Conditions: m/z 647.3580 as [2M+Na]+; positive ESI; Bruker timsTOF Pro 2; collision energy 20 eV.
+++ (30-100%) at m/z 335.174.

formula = C19H24N2O2
